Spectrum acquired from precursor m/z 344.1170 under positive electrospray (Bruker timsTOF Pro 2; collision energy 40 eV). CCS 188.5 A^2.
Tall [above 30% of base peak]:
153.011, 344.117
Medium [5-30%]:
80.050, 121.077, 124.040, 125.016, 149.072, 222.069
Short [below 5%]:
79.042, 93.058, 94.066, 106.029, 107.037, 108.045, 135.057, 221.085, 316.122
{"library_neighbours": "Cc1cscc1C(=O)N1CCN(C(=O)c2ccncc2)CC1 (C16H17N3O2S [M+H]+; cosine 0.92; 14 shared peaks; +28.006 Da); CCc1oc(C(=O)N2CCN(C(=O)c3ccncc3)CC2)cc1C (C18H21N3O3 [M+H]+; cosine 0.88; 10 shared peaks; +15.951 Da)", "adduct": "[M+H]+", "neutral_mass": "343.1088", "formula": "C18H18ClN3O2", "diagnostic_ions": "125.016 = chlorobenzyl", "smiles": "Cc1cc(Cl)ccc1C(=O)N1CCN(C(=O)c2ccncc2)CC1"}
